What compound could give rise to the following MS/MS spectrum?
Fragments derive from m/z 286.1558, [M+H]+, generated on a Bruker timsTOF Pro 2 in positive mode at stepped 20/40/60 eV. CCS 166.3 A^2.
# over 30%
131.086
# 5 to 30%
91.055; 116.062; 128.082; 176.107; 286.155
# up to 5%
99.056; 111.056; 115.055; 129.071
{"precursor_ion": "C16H20N3O2+", "formula": "C16H19N3O2", "smiles": "Cc1noc(CCNC(=O)C2CCCc3ccccc32)n1"}
